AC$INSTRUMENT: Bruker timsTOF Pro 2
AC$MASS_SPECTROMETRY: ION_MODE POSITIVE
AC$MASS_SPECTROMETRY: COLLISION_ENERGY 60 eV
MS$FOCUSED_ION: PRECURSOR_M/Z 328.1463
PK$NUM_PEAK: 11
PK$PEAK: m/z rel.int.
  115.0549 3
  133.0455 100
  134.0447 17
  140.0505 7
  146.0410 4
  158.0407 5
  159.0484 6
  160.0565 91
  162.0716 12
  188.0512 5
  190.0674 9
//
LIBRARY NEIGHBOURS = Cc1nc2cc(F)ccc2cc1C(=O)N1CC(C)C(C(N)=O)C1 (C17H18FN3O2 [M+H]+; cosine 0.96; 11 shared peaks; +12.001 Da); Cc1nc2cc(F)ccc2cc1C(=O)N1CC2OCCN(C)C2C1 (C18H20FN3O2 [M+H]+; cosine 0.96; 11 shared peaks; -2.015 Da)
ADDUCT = [M+H]+
FORMULA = C18H18FN3O2
FRAGMENTS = 190.0674 C11H9FNO+, 188.0512 C11H7FNO+, 162.0716 C10H9FN+, 160.0565 C10H7FN+, 159.0484 C10H6FN+, 158.0407 C10H5FN+, 146.0410 C9H5FN+
RDBE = 11
SMILES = Cc1nc2cc(F)ccc2cc1C(=O)N1CCC2(CNC(=O)C2)C1
